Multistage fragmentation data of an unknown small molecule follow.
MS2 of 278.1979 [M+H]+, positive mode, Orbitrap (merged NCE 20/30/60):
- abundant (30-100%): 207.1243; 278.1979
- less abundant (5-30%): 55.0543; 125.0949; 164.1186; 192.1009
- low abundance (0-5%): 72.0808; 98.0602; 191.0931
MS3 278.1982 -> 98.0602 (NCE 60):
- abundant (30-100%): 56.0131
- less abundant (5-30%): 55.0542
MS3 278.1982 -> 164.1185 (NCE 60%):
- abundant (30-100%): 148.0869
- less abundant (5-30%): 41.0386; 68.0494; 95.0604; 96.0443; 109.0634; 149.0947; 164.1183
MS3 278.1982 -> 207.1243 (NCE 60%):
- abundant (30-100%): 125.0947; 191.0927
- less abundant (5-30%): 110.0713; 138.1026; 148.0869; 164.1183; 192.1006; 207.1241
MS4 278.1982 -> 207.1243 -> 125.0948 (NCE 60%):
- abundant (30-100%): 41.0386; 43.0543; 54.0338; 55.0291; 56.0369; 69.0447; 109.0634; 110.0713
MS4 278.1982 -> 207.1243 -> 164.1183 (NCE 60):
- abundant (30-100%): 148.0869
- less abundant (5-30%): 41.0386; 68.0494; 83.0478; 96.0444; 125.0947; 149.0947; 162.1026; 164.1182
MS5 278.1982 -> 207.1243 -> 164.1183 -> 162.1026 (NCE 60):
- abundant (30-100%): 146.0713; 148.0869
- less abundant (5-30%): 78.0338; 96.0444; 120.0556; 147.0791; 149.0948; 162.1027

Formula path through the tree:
C14H24N5O+ -(C9H16N4)-> C5H8NO+
C14H24N5O+ -(C5H10N2O)-> C9H14N3+
C14H24N5O+ -(C4H9N)-> C10H15N4O+ -(C4H4NO)-> C6H11N3+
C14H24N5O+ -(C4H9N)-> C10H15N4O+ -(CHNO)-> C9H14N3+ -(H2)-> C9H12N3+
Q: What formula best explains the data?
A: C14H23N5O
Q: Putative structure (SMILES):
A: CC(C)c1nnc2n1CC(NC(=O)N1CCCC1)CC2
